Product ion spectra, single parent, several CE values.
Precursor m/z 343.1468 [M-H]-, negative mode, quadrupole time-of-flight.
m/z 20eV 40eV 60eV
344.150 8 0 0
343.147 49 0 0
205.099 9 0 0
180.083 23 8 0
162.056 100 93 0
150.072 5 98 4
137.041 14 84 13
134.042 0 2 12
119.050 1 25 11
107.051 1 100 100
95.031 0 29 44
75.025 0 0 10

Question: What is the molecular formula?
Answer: C19H21FN2O3
Question: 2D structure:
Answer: O=C(NCCc1cccc(O)c1)N1CCOC(c2cccc(F)c2)C1
